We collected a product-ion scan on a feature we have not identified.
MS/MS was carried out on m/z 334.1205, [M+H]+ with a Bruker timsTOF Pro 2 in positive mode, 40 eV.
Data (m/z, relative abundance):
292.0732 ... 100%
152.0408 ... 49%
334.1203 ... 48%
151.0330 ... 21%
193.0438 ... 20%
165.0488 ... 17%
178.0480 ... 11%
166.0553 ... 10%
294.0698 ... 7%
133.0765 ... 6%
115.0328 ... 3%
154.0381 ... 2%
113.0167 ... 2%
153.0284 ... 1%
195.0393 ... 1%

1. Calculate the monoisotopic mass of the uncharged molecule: 333.1123
2. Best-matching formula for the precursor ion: C14H19F3N3OS+
3. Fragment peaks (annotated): 292.0732 C11H13F3N3OS+, 193.0438 C9H9N2OS+, 178.0480 C7H7F3NO+, 166.0553 C8H10N2S+, 151.0330 C7H7N2S+
4. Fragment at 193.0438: C9H9N2OS+
5. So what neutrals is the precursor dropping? C3H6 (propene) to 292.0732
6. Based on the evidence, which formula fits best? C14H18F3N3OS
7. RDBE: 6
8. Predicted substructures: amide, imidazole, thiazole, trifluoromethyl
9. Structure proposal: Cc1cn2c(CCC(=O)N(CC(F)(F)F)C(C)C)csc2n1
